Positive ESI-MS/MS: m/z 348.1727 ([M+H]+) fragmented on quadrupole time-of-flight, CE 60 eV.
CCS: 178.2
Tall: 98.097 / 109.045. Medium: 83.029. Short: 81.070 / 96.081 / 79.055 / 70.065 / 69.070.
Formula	C18H22FN3O3
Smiles	COCc1nc(C2CCCCCN2C(=O)Cc2cccc(F)c2)no1
